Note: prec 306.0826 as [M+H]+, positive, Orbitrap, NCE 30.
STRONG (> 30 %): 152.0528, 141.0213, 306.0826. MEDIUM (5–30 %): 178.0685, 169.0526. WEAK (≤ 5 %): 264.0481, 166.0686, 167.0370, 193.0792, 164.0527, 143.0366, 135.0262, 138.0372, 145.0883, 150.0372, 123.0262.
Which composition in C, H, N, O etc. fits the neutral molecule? C15H16ClN3S. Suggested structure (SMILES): c1csc2c1CN(C1CN(c3ccncc3Cl)C1)CC2.
